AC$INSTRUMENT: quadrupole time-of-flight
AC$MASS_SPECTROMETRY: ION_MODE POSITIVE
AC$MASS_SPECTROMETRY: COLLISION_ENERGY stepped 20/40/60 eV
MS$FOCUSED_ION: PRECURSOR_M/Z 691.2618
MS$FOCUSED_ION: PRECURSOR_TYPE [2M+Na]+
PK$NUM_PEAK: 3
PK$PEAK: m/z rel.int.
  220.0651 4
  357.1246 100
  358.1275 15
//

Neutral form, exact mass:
334.1351
What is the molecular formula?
C17H22N2O3S
What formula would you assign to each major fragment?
357.1246 C17H22N2NaO3S+
